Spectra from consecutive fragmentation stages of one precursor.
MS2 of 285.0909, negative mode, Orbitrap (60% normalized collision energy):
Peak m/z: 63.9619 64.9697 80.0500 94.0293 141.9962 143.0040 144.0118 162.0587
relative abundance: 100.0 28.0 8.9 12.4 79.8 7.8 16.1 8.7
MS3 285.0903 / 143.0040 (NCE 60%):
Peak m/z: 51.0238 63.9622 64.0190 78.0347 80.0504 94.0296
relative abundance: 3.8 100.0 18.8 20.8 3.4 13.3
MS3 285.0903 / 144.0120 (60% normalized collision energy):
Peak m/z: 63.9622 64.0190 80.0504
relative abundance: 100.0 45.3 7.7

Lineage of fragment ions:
C12H17N2O4S-, minus C7H12NO2 gives C5H5NO2S-
C12H17N2O4S-, minus C7H11NO2 gives C5H6NO2S-
1. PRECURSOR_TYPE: [M-H]-
2. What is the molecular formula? C12H18N2O4S
3. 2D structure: CC1CCCN(S(=O)(=O)c2cc(C(=O)O)n(C)c2)C1
4. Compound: 1-METHYL-4-[(3-METHYLPIPERIDIN-1-YL)SULFONYL]-1H-PYRROLE-2-CARBOXYLIC ACID
